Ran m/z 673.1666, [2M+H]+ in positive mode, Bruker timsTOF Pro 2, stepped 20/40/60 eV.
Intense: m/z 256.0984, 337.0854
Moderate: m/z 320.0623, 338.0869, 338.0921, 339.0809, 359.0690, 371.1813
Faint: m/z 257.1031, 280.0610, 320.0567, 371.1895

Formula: C15H16N2O5S
Precursor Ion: C30H33N4O10S2+
Groups: amide; methoxy; sulfonamide; benzene ring
Smiles: COCC(=O)Nc1ccc(Oc2ccc(S(N)(=O)=O)cc2)cc1
